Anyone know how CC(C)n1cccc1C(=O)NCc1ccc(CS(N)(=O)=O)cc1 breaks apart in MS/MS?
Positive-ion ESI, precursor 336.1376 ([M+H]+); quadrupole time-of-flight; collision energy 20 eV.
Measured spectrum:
# w, up to 5%
68.050	94.030
# m, 5 to 30%
336.138	294.091	184.043	120.082
# s, over 30%
255.150	110.097	213.103	136.077
